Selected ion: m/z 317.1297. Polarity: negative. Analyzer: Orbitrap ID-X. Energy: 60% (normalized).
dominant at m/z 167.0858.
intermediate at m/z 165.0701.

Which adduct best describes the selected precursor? [M-H]-. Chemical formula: C20H18N2O2. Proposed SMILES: COc1ccc(NC(=O)C(c2ccccc2)c2ccccc2)cn1. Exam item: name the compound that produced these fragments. N-(6-methoxypyridin-3-yl)-2,2-diphenylacetamide.
